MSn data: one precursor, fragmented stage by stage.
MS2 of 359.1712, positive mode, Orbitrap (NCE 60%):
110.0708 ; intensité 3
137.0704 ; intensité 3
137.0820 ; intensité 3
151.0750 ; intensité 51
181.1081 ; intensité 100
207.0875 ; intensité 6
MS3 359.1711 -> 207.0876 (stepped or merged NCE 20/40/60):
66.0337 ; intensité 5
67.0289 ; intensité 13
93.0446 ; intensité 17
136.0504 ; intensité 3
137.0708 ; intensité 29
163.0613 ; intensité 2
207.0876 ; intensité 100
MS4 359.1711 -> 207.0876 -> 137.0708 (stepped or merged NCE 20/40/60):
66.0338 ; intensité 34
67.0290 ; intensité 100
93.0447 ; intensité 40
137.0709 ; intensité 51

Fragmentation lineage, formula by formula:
C18H23N4O4+ -(C9H12O2)-> C9H11N4O2+
Identify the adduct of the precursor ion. [M+H]+
Formula: C18H22N4O4
Top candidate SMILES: COc1ccc(CC(=O)Nc2cc(N3CCOCC3)ncn2)cc1OC
